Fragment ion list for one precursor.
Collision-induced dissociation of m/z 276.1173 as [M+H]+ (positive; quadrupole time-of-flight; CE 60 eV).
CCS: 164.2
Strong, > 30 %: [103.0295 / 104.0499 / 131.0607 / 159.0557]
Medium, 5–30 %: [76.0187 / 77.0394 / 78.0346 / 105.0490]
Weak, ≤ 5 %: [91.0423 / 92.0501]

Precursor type [M+H]+; M(neutral) = 276.1173 - 1.0073 = 275.1100 Da.
Mass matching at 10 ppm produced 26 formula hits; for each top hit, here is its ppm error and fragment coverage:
C14H17N3OS +2.9 ppm, 100%
C16H18ClNO +8.5 ppm, 97%
C7H14FN9S +8.5 ppm, 100%
Explained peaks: C14H17N3OS ties C7H14FN9S. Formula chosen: C14H17N3OS (+2.9 ppm, RDBE 8).
Main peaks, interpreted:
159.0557 C9H7N2O+, loss of C5H11NS
131.0607 C8H7N2+, loss of C6H11NOS
92.0501 C6H6N+, loss of C8H12N2OS
78.0346 C5H4N+, loss of C9H14N2OS
Fragment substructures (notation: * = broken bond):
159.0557 *C(=O)c1cn2c(C)cccc2n1
131.0607 *c1cn2c(C)cccc2n1
Solution: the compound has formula C14H17N3OS and SMILES Cc1cccc2nc(C(=O)N3CCCSCC3)cn12.
